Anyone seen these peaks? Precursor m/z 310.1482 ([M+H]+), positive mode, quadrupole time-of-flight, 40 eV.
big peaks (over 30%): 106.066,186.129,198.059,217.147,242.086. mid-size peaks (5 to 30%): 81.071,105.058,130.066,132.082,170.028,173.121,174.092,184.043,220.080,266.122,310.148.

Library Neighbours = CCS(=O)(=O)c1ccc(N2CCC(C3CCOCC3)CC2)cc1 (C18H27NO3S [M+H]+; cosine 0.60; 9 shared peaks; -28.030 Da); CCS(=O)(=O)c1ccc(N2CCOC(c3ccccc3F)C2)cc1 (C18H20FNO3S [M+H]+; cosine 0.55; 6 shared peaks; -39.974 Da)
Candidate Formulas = C16H21ClFN3 (+0.4 ppm), C14H17F2N5O (+2.6 ppm), C16H23NO3S (+3.4 ppm), C14H20FN5S (-4.6 ppm), C13H21F2NO5 (+6.9 ppm); 24 CHNOPSFCl formulas within 10 ppm
Formula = C16H23NO3S
Fragments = 242.086 C11H16NO3S+, 217.147 C14H19NO+, 198.059 C9H12NO2S+, 186.129 C13H16N+, 106.066 C7H8N+
Smiles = CCS(=O)(=O)c1ccc(N2CCOC3(CCCC3)C2)cc1
